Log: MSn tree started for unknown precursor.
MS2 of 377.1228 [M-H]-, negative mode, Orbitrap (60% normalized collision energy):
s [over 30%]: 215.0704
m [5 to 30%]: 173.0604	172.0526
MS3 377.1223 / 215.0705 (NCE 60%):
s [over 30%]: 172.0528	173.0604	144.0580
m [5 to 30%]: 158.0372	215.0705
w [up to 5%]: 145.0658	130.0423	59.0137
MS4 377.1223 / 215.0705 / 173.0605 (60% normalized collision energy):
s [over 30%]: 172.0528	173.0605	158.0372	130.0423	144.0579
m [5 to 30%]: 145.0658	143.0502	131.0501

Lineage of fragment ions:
C19H21O8-, minus C6H10O5 gives C13H11O3-, minus C2H2O gives C11H9O2-
Question: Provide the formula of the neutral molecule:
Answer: C19H22O8
Question: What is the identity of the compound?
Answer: Ethanone, 1-[1-(beta-D-glucopyranosyloxy)-8-hydroxy-3-methyl-2-naphthalenyl]-
Question: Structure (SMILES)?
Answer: CC(=O)c1c(C)cc2cccc(O)c2c1OC1OC(CO)C(O)C(O)C1O
